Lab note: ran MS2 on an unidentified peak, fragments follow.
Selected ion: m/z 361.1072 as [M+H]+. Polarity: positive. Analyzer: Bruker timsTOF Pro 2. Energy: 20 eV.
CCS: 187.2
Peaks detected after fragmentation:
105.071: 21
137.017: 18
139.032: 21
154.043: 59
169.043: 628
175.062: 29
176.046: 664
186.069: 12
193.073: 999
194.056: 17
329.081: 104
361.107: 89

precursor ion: C17H18ClN4O3+
neutral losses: CH4O (methanol) to 329.081
formula: C17H17ClN4O3
groups: amide, phenol, methoxy, benzene ring, pyridine, pyrazole, aryl chloride
smiles: COCC(NC(=O)c1cnc2c(cnn2C)c1O)c1ccc(Cl)cc1
name: N-[1-(4-chlorophenyl)-2-methoxyethyl]-4-hydroxy-1-methyl-1H-pyrazolo[3,4-b]pyridine-5-carboxamide
